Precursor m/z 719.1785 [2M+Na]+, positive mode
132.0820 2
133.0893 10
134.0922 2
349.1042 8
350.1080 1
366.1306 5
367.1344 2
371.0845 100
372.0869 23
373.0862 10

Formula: C17H17FN2O3S
Smiles: CC(=O)Nc1cc(S(=O)(=O)Nc2ccc3c(c2)CCC3)ccc1F
Instrument: Bruker timsTOF Pro 2
Collision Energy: stepped 20/40/60 eV
Ccs: 260.9
